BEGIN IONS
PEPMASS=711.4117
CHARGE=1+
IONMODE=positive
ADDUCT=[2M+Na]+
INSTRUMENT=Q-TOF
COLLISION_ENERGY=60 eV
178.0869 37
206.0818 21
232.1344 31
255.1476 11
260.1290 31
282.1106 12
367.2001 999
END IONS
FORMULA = C20H28N2O3
FRAGMENTS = 367.2001 C20H28N2NaO3+; 232.1344 C14H18NO2+; 178.0869 C10H12NO2+
SMILES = Cc1ccc(N(CC(=O)N2CCCCC2)C(=O)COCC2CC2)cc1
